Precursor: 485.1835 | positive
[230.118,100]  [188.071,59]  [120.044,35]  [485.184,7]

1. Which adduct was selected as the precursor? [M+H]+
2. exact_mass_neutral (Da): 484.1747
3. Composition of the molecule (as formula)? C27H24N4O5
4. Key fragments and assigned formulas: 230.118 C14H16NO2+; 188.071 C11H10NO2+
5. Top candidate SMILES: n12ccn(Cc3nc(-c4ccc(OC(C)C)cc4)oc3C)c(=O)c1cc(-c1ccc3c(c1)OCO3)n2
6. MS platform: Orbitrap ID-X
7. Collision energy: stepped or merged NCE 20/30/60
